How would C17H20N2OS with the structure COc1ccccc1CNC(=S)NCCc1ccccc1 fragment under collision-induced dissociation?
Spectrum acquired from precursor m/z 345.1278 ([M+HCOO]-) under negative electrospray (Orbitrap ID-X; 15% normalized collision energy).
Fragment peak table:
44.9977/26 195.0589/26 [C9H11N2OS-] 299.1216/100 [C17H19N2OS-]
